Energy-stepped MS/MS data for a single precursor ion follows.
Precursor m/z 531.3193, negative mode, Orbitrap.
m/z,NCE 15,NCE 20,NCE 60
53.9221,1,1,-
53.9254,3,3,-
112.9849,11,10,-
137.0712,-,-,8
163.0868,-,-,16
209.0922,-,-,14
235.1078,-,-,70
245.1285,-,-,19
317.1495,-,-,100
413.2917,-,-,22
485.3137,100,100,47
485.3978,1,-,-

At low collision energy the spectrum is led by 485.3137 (C27H41N4O4-); at high energy, 317.1495 (C17H21N2O4-) takes over.
Give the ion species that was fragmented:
[M+HCOO]-
Identify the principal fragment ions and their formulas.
485.3137 C27H41N4O4-; 413.2917 C24H37N4O2-; 317.1495 C17H21N2O4-; 245.1285 C14H17N2O2-; 235.1078 C12H15N2O3-; 209.0922 C10H13N2O3-; 163.0868 C9H11N2O-
Which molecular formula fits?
C27H42N4O4
Connectivity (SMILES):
CCOC(=O)c1c(C)[nH]c(C(=O)N2CCC(CC(=O)N3CCN(C4CCCCC4)CC3)CC2)c1C
